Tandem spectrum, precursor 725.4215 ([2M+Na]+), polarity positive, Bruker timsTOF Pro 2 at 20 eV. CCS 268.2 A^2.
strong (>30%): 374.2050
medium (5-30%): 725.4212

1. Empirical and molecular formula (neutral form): C18H29N3O4
2. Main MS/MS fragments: 374.2050 C18H29N3NaO4+
